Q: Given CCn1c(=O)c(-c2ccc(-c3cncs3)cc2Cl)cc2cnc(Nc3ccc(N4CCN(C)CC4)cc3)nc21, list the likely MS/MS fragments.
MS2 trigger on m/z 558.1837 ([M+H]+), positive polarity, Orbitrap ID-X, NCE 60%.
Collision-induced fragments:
m/z	I
56.049	13
58.065	100
70.065	48
71.073	6
72.081	21
91.054	6
118.065	23
119.073	17
132.081	10
134.084	13
144.081	16
145.088	19
161.107	6
435.104	7
437.119	6
438.126	6
445.065	9
471.081	13
473.095	17
501.126	6
